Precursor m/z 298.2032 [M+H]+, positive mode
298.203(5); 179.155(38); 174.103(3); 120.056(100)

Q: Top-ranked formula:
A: C17H23N5
Q: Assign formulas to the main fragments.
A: 179.155 C11H19N2+; 174.103 C10H12N3+; 120.056 C6H6N3+
Q: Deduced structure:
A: CC(C)C(NC1CCCC(C#N)C1)c1nnc2ccccn12
Q: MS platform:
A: Bruker timsTOF Pro 2
Q: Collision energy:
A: 20 eV
Q: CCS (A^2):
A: 169.6
